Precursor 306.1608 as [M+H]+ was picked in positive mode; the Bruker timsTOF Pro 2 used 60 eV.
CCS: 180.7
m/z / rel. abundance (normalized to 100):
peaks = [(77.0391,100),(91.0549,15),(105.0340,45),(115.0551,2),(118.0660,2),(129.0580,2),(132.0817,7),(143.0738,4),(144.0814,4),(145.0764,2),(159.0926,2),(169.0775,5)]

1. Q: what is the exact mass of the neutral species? 305.1528
2. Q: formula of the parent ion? C19H20N3O+
3. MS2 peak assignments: 169.0775 C11H9N2+; 105.0340 C7H5O+; 91.0549 C7H7+; 77.0391 C6H5+
4. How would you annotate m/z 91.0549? C7H7+
5. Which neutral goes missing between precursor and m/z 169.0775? C8H11NO
6. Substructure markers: 105.0340 = benzoyl, 77.0391 = phenyl
7. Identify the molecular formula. C19H19N3O
8. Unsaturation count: 12
9. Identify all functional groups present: amide; benzene ring; pyrazole
10. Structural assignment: Cc1ccc(-n2nc(C)c(NC(=O)c3ccccc3)c2C)cc1
